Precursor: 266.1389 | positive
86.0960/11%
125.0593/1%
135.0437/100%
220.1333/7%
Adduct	[M+H]+
Neutral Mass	265.1314
Candidate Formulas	C14H19NO4 (+0.8 ppm), C12H21F2NOS (+1.6 ppm), C7H19N7O2S (-1.8 ppm), C7H16F5N5 (-3.6 ppm), C8H20N5O3P (+4.7 ppm); 8 CHNOPSFCl formulas within 5 ppm
Formula	C14H19NO4
Precursor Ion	C14H20NO4+
Diagnostic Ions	135.0437 = methylenedioxybenzyl or methoxybenzoyl, 86.0960 = leucine/isoleucine immonium
Smiles	COc1cccc(C(=O)NC(CC(C)C)C(=O)O)c1
Name	N-(3-methoxybenzoyl)leucine
Instrument	Orbitrap ID-X
Collision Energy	20% (normalized)
